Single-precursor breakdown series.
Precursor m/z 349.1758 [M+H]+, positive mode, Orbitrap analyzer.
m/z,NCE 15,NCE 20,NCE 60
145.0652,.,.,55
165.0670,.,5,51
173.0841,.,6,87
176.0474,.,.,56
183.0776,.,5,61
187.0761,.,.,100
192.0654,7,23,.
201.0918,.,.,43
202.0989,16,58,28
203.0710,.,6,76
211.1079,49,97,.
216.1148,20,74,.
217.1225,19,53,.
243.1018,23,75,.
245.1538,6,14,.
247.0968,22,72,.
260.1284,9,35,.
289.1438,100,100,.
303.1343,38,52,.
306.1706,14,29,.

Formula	C18H24N2O5
Smiles	c1ccc(C2NC(=O)NC(CCC)=C2C(=O)OCC)c(OC)c1OC
